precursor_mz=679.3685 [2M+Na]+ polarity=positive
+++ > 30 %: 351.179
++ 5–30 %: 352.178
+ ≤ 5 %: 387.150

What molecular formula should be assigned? C18H24N4O2. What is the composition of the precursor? C36H48N8NaO4+. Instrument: Bruker timsTOF Pro 2. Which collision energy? stepped 20/40/60 eV. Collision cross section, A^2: 269.1.
